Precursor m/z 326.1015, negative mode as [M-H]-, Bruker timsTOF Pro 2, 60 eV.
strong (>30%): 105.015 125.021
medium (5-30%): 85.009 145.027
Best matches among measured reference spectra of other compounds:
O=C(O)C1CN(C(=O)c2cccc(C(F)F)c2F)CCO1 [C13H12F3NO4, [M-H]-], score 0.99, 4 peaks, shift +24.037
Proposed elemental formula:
C16H16F3NO3
Index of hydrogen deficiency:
8
Report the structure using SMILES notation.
O=C(c1ccc(C(F)F)cc1F)N1CCC2(C(=O)O)CCCC12
Name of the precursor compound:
rac-(3aR,6aS)-1-[4-(difluoromethyl)-2-fluorobenzoyl]-octahydrocyclopenta[b]pyrrole-3a-carboxylic acid
